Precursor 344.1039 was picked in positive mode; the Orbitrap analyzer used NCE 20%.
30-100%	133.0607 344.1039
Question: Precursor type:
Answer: [M+Na]+
Question: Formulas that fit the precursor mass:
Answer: C15H19N3O3S (-0.1 ppm), C14H21ClFNO4 (+1.1 ppm), C18H15F4N (+1.9 ppm), C10H22F3N3OS2 (-3.0 ppm), C17H20ClNO3 (+4.7 ppm); 26 CHNOPSFCl formulas within 5 ppm
Question: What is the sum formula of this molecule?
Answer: C15H19N3O3S
Question: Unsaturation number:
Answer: 8
Question: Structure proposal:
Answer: CN(c1ccn(C)n1)S(=O)(=O)c1ccc2c(c1)CC(C)(C)O2
